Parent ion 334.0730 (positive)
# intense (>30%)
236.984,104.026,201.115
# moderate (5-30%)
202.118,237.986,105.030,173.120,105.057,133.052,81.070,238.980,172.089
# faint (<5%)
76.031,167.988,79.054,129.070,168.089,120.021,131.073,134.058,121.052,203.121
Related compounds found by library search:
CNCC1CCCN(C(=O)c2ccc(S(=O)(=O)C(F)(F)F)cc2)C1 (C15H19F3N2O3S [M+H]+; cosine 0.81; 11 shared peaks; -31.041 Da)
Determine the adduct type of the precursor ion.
[M+H]+
Q: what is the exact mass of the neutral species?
333.0646
Candidate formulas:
C11H15F4NO4S (-0.2 ppm), C13H17Cl2N3O3 (+3.1 ppm), C14H14F3NO3S (+3.2 ppm), C10H14F3NO8 (-4.3 ppm), C11H14Cl2FN7 (-4.4 ppm); 81 CHNOPSFCl formulas within 10 ppm
Elemental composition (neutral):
C14H14F3NO3S
Assigned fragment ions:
236.984 C8H4F3O3S+, 201.115 C13H15NO+, 173.120 C12H15N+, 105.057 C7H7N+, 104.026 C7H4O+
Report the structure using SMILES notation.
FC(F)(F)S(=O)(=O)c1ccc(C(=O)N2CCC(=C)CC2)cc1
Instrument:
Bruker timsTOF Pro 2
Energy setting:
40 eV
Collision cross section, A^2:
173.6
